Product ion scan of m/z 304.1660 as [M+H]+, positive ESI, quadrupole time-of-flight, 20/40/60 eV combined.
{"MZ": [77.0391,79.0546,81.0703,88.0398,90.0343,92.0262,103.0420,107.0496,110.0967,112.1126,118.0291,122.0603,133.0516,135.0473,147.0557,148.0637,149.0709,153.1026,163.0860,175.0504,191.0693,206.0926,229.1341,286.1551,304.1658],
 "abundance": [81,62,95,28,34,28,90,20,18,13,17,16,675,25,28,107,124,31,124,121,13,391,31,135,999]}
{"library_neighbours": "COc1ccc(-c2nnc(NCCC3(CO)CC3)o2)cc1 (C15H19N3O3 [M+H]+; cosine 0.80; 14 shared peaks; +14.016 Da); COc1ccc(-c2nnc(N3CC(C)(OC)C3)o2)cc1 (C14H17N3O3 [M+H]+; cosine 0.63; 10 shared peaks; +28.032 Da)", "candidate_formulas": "C16H21N3O3 (+1.4 ppm), C13H25ClF3NO (+3.5 ppm), C14H18FN7 (-6.8 ppm); 20 CHNOPSFCl formulas within 10 ppm", "formula": "C16H21N3O3", "fragments": "286.1551 C16H20N3O2+; 206.0926 C10H12N3O2+; 175.0504 C9H7N2O2+; 163.0860 C9H11N2O+; 149.0709 C8H9N2O+", "neutral_losses": "H2O (water) to 286.1551", "diagnostic_ions": "77.0391 = phenyl", "smiles": "c1(-c2ccc(OC)cc2)nnc(N(C)C2CCCCC2O)o1"}
